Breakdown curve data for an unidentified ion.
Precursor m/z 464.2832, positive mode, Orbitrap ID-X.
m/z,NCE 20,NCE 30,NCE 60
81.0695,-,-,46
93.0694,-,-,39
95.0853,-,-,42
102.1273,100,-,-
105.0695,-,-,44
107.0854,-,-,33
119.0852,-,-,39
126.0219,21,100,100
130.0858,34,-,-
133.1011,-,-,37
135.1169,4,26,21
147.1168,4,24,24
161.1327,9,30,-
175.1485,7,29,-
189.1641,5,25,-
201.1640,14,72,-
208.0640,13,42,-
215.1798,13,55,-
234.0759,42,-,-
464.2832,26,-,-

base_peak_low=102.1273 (C6H16N+); base_peak_high=126.0219 (C2H8NO3S+)
1. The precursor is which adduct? [M+H-2H2O]+
2. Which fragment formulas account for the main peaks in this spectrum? 215.1798 C16H23+; 208.0640 C7H14NO4S+; 201.1640 C15H21+; 189.1641 C14H21+; 175.1485 C13H19+; 161.1327 C12H17+; 147.1168 C11H15+; 135.1169 C10H15+
3. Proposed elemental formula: C26H45NO6S
4. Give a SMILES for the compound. CC(CCC(=O)NCCS(=O)(=O)O)C1CCC2C3C(O)CC4CC(O)CCC4(C)C3CCC12C
